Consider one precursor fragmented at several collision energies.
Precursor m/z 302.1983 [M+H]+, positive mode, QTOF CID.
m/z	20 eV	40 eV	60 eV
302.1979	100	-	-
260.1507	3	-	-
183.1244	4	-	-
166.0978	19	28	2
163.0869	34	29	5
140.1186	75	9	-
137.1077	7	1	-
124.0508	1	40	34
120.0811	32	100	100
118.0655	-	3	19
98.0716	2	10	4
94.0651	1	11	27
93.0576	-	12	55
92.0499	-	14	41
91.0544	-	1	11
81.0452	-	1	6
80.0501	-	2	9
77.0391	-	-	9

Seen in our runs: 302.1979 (C16H24N5O+) tops the low-energy scan, 120.0811 (C8H10N+) tops the high-energy scan.
{"fragments": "166.0978 C8H12N3O+; 163.0869 C9H11N2O+; 140.1186 C7H14N3+; 124.0508 C5H6N3O+; 120.0811 C8H10N+; 118.0655 C8H8N+; 94.0651 C6H8N+; 93.0576 C6H7N+", "formula": "C16H23N5O", "smiles": "CC(Cc1cccnc1)NC(=O)Nc1cn(C)nc1C(C)C", "name": "3-[1-methyl-3-(propan-2-yl)-1H-pyrazol-4-yl]-1-[1-(pyridin-3-yl)propan-2-yl]urea"}
